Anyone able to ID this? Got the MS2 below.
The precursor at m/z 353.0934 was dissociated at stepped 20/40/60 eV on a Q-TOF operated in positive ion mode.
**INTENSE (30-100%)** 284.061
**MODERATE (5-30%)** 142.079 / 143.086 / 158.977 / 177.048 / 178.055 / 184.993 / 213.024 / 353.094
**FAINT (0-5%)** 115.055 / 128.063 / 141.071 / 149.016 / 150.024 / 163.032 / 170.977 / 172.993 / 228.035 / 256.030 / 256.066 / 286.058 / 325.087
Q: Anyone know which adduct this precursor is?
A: [M+H]+
Q: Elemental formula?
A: C16H18Cl2N4O
Q: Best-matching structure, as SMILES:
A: O=C(CCn1ccnn1)N1CCC(c2c(Cl)cccc2Cl)CC1
Q: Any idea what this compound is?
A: 1-[4-(2,6-dichlorophenyl)piperidin-1-yl]-3-(1H-1,2,3-triazol-1-yl)propan-1-one
